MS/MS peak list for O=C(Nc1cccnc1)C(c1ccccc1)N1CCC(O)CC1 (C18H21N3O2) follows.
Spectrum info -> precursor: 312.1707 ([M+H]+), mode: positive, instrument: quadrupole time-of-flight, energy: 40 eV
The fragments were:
strong (>30%): 91.0546 [C7H7+] 182.0841 [C12H10N2+] 183.0919 [C12H11N2+] 190.1230 [C12H16NO+] 211.0868 [C13H11N2O+]
medium (5-30%): 84.0813 [C5H10N+] 102.0918 [C5H12NO+] 105.0451 [C6H5N2+] 133.0399 [C7H5N2O+]
weak (<5%): 78.0343 [C5H4N+] 106.0289 [C6H4NO+] 120.0811 [C8H10N+] 156.0811 [C11H10N+] 166.0651 181.0764 [C12H9N2+]
